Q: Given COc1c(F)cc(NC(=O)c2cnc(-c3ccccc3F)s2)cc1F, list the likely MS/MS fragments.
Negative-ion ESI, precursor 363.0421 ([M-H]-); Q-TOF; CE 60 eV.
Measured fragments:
strong (>30%): 170.006 [C7H2F2NO2-] 122.007 122.004 [C6HFNO-]
medium (5-30%): 94.993 141.001 113.010 168.998 [C7HF2NO2-]
Collision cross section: 181.9
